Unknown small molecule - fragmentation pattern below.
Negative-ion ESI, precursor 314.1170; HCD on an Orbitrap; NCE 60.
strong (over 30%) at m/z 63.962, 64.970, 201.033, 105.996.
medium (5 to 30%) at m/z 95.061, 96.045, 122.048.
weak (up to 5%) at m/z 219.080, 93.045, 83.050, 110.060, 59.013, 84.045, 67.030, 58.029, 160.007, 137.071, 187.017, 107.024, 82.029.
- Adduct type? [M-H]-
- Exact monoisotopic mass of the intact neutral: 315.1253
- Give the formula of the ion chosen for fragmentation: C13H20N3O4S-
- formula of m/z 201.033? C7H9N2O3S-
- To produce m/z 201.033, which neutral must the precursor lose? C6H11NO
- What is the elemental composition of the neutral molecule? C13H21N3O4S
- Key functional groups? tertiary amine, sulfonamide
- Assigned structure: Cc1noc(C)c1S(=O)(=O)NC1CN(C2CCOCC2)C1
